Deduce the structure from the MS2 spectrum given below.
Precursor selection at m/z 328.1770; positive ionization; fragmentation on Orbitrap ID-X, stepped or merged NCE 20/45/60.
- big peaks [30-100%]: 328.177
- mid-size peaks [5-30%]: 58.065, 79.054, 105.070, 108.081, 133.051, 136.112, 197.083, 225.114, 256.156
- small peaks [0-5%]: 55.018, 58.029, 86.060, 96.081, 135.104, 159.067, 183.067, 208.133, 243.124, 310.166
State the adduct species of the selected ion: [M+H]+
Determine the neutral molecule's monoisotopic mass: 327.1695
Assign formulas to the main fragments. 136.112 C9H14N+, 108.081 C7H10N+, 105.070 C8H9+
Any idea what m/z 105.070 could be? C8H9+
What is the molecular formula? C17H21N5O2
Note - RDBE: 10
Identify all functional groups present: lactam, nitrile, piperidine, morpholine, pyrrolidine
Structure, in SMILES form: CC1OC2(CC3CCC(C2)N3c2nccnc2C#N)CN(C)C1=O
